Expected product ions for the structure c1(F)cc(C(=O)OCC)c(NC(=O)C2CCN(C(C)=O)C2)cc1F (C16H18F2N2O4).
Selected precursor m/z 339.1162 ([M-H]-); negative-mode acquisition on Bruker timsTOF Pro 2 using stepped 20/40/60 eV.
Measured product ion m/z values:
strong (>30%): 207.0744 [C11H9F2N2-] 251.0642 [C12H9F2N2O2-] 339.1168 [C16H17F2N2O4-]
medium (5-30%): 128.0318 [C6H4F2N-] 178.0475 [C10H6F2N-] 205.0591 [C11H7F2N2-] 225.0849 [C11H11F2N2O-] 233.0540 [C12H7F2N2O-] 249.0849 [C13H11F2N2O-] 293.0751 [C14H11F2N2O3-] 297.1059 [C14H15F2N2O3-]
weak (<5%): 111.0050 [C6HF2-] 153.0274 203.0426 [C11H5F2N2-] 208.0709 223.0693 [C11H9F2N2O-] 247.0690 [C13H9F2N2O-] 267.0972 [C13H13F2N2O2-] 291.0787 [C14H12FN2O4-] 311.0852 [C14H13F2N2O4-]
